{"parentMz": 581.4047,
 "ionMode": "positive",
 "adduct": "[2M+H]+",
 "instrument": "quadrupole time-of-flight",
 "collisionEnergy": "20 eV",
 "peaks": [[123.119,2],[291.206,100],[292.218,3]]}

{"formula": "C17H26N2O2", "smiles": "N#CCC1(O)CCN(C(=O)CC(C2CCC2)C2CCC2)C1"}
